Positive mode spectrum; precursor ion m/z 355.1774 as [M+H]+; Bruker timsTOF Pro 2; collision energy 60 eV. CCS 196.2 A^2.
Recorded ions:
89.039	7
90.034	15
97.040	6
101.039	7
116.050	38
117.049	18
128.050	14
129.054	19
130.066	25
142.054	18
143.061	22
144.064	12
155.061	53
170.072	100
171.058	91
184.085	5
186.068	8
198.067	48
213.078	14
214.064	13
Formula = C19H22N4O3
Groups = alcohol, benzene ring, pyrimidine
Smiles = CC(C)(C)CC(O)Cc1nc(-c2ccc(Oc3ncccn3)cc2)no1
Name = 4,4-dimethyl-1-{3-[4-(pyrimidin-2-yloxy)phenyl]-1,2,4-oxadiazol-5-yl}pentan-2-ol
